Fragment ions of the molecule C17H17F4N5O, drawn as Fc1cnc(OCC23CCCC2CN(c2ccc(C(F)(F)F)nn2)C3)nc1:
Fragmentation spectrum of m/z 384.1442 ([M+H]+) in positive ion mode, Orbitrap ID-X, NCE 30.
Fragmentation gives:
tall: [270.122 [C13H15F3N3+]]
medium: [384.145 [C17H18F4N5O+]; 176.043 [C6H5F3N3+]; 164.043 [C5H5F3N3+]; 115.030 [C4H4FN2O+]; 107.086 [C8H11+]]
short: [190.059 [C7H7F3N3+]; 79.054 [C6H7+]]
